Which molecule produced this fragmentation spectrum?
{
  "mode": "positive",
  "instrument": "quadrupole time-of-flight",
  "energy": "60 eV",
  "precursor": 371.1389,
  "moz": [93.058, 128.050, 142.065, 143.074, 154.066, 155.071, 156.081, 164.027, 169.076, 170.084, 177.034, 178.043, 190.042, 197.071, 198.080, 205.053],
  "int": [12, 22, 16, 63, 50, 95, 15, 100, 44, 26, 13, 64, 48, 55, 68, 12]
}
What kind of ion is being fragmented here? [M+H]+. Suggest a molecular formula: C18H19ClN6O. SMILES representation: C=CCn1cc(CNC(=O)N2CCn3c(cc4c(Cl)cccc43)C2)nn1. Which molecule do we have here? 9-chloro-N-{[1-(prop-2-en-1-yl)-1H-1,2,3-triazol-4-yl]methyl}-1H,2H,3H,4H-pyrazino[1,2-a]indole-2-carboxamide.
